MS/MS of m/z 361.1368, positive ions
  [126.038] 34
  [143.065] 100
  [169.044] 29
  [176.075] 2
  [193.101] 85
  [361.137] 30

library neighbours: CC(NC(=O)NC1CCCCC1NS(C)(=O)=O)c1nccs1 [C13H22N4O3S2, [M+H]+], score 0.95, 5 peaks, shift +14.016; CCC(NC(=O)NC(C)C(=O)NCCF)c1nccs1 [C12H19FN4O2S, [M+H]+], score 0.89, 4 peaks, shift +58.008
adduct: [M+H]+
formula: C14H24N4O3S2
fragments: 193.101 C7H17N2O2S+, 169.044 C7H9N2OS+, 143.065 C6H11N2S+, 126.038 C6H8NS+
groups: sulfonamide, urea, thiazole
name: 3-[(5-ethyl-1,3-thiazol-2-yl)methyl]-1-(2-methanesulfonamidocyclohexyl)urea
smiles: c1(CNC(=O)NC2CCCCC2NS(C)(=O)=O)ncc(CC)s1
instrument: Bruker timsTOF Pro 2
collision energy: 20 eV
ccs: 179.6
